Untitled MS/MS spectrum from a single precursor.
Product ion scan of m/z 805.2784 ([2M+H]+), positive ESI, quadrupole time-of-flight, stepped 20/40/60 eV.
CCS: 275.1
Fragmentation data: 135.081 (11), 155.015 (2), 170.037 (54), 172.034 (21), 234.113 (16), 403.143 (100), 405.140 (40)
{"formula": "C21H23ClN2O4", "smiles": "c1(OC)ccc(CCNC(=O)C2CC(=O)N(c3cc(Cl)ccc3OC)C2)cc1", "name": "1-(5-chloro-2-methoxyphenyl)-N-[2-(4-methoxyphenyl)ethyl]-5-oxopyrrolidine-3-carboxamide"}
